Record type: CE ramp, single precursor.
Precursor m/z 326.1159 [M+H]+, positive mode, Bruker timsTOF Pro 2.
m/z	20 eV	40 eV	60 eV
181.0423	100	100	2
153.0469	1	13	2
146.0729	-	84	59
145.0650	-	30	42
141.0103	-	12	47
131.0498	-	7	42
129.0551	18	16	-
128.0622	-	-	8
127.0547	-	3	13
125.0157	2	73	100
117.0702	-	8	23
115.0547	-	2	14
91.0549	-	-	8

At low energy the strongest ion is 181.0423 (C10H10ClO+), but at high energy 125.0157 (C7H6Cl+) outgrows it.
{"formula": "C16H20ClNO4", "smiles": "COC(=O)CC(C)C(=O)NC1CCCOc2cc(Cl)ccc21"}
